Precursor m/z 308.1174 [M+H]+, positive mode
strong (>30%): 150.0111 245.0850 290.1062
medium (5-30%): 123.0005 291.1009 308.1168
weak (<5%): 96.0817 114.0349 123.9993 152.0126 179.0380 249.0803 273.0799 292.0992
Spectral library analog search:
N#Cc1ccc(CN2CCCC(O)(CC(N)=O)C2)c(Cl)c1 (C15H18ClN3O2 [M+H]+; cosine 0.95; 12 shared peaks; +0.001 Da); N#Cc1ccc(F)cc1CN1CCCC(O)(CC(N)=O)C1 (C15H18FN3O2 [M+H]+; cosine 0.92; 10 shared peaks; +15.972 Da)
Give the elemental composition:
C15H18ClN3O2
Detected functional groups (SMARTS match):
amide, alcohol, tertiary amine, nitrile, benzene ring, piperidine, aryl chloride
Identify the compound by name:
2-{1-[(4-chloro-2-cyanophenyl)methyl]-3-hydroxypiperidin-3-yl}acetamide
Can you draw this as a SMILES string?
N#Cc1cc(Cl)ccc1CN1CCCC(O)(CC(N)=O)C1
Which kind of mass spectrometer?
Bruker timsTOF Pro 2
Energy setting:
20/40/60 eV combined
